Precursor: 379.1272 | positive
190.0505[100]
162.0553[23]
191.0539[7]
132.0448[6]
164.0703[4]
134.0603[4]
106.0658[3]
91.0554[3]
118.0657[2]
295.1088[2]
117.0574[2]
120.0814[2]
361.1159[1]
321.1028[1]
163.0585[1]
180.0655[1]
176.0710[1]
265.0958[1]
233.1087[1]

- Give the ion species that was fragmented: [M+H]+
- Candidate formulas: C19H17F3N2O3 (+2.1 ppm), C16H24ClF5S (-2.2 ppm), C16H21F3N2O3S (-6.8 ppm), C11H27ClN4O4S2 (+9.8 ppm); 140 CHNOPSFCl formulas within 10 ppm
- Formula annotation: C19H17F3N2O3
- Determine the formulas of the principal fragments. 190.0505 C10H8NO3+, 162.0553 C9H8NO2+, 132.0448 C8H6NO+
- Connectivity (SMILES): O=C(Nc1ccccc1CCC(F)(F)F)c1cccc(N2CCOC2=O)c1
- Assigned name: 3-(2-oxo-1,3-oxazolidin-3-yl)-N-[2-(3,3,3-trifluoropropyl)phenyl]benzamide
- MS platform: Bruker timsTOF Pro 2
- CE: 40 eV
- CCS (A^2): 191.3
